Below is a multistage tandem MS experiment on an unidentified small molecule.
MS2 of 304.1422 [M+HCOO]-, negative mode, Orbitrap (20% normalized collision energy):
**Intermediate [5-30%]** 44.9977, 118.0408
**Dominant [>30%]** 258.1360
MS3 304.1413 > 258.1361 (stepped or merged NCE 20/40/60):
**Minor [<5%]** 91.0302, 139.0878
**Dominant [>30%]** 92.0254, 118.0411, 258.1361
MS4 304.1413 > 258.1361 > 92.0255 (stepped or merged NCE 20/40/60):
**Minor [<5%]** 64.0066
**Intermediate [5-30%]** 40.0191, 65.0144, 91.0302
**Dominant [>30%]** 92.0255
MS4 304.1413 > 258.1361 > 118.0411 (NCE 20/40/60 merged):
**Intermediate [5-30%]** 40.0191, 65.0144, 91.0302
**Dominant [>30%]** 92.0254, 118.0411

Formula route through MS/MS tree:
C14H18N5O3- -(CH2O2)-> C13H16N5O- -(C7H12N2O)-> C6H4N3-
{"formula": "C13H17N5O", "smiles": "C1CNC(C)C(NC(=O)c2cnc3nccn3c2)C1", "name": "rac-N-[(2R,3R)-2-methylpiperidin-3-yl]imidazo[1,2-a]pyrimidine-6-carboxamide"}
